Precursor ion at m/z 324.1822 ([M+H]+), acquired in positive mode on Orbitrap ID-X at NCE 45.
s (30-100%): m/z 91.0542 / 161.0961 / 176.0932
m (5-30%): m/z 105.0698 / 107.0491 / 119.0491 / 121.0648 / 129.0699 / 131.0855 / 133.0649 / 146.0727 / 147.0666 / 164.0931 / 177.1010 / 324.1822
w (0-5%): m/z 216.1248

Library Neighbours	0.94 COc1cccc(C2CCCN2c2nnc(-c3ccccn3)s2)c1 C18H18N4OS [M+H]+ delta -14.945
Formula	C18H21N5O
Fragments	176.0932 C8H10N5+; 161.0961 C11H13O+; 91.0542 C7H7+
Smiles	COc1cccc(C2CCCN2c2nc(C)nc3c2cnn3C)c1
